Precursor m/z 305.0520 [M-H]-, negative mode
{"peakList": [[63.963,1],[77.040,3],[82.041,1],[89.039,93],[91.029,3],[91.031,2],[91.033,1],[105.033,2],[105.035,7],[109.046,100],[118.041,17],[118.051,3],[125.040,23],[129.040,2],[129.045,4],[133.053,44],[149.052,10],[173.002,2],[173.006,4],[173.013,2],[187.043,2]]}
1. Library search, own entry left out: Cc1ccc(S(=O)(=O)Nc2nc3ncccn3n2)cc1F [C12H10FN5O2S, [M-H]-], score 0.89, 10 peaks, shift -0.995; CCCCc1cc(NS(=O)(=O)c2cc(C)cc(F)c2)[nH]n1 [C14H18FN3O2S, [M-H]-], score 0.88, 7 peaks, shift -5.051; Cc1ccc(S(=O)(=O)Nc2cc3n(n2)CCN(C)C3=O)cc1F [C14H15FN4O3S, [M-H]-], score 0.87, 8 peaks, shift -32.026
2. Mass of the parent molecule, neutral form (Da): 306.0587
3. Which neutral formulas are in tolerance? C13H11FN4O2S (+2.0 ppm), C13H6N8O2 (-6.8 ppm), C7H16ClFN4O4S (+9.1 ppm); 74 CHNOPSFCl formulas within 10 ppm
4. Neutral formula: C13H11FN4O2S
5. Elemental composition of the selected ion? C13H10FN4O2S-
6. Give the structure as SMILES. Cc1cc(F)cc(S(=O)(=O)Nc2nc3ccccn3n2)c1
7. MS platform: Bruker timsTOF Pro 2
8. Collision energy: 60 eV
9. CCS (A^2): 168.3
